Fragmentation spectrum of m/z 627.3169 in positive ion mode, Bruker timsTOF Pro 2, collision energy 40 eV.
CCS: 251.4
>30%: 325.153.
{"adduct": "[2M+Na]+", "formula": "C17H22N2O3", "precursor_ion": "C34H44N4NaO6+"}
